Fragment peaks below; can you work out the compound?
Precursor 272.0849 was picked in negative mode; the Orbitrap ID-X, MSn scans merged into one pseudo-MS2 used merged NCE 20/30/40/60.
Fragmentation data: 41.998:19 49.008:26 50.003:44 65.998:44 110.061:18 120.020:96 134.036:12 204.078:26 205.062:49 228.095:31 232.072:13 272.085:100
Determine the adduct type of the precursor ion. [M-H]-
Exact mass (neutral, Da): 273.0925
PRECURSOR_FORMULA: C11H12F2N3O3-
Key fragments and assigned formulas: 205.062 C10H9N2O3-, 120.020 C5H2N3O-, 50.003 C3N-
Fragment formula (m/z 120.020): C5H2N3O-
So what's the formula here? C11H13F2N3O3
What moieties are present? carboxylic acid; amide; piperidine; pyrazole
Structure, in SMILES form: O=C(O)C1CCCN(C(=O)c2cnn(C(F)F)c2)C1
